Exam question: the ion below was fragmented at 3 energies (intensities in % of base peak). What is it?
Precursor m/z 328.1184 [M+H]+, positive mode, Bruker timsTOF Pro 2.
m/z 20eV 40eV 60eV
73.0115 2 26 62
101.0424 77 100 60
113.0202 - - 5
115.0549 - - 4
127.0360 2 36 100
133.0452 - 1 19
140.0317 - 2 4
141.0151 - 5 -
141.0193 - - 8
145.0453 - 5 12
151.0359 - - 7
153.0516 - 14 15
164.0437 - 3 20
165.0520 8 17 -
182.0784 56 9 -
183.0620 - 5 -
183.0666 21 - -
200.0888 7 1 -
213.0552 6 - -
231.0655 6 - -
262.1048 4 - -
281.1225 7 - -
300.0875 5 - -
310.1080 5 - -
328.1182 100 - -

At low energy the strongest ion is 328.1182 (C16H20F2NO2S+), but at high energy 127.0360 (C7H5F2+) outgrows it.
1. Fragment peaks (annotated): 182.0784 C10H10F2N+, 165.0520 C10H7F2+, 164.0437 C10H6F2+, 153.0516 C9H7F2+, 145.0453 C10H6F+, 133.0452 C9H6F+, 127.0360 C7H5F2+, 101.0424 C5H9S+
2. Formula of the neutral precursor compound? C16H19F2NO2S
3. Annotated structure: CSC1(C(=O)NC2CCOC2c2ccc(F)c(F)c2)CCC1
4. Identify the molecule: rac-N-[(2R,3S)-2-(3,4-difluorophenyl)oxolan-3-yl]-1-(methylsulfanyl)cyclobutane-1-carboxamide
